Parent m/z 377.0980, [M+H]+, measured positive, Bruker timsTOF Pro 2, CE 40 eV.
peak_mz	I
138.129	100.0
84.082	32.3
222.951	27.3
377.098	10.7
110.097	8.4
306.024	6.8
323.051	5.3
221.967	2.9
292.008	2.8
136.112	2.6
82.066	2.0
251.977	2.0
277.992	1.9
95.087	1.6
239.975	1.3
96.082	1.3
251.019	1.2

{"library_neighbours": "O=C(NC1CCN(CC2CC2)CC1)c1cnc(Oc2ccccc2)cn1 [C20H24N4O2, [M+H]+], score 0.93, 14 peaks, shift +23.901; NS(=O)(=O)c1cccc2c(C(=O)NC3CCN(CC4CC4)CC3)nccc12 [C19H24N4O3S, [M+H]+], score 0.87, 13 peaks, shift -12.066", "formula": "C17H21BrN4O", "fragments": "222.951 C8H4BrN2O+, 138.129 C9H16N+, 84.082 C5H10N+", "diagnostic_ions": "84.082 = tetrahydropyridinium (piperidine type)", "smiles": "O=C(NC1CCN(CC2CC2)CC1)c1n[nH]c2ccc(Br)cc12", "name": "5-bromo-N-[1-(cyclopropylmethyl)piperidin-4-yl]-1H-indazole-3-carboxamide"}
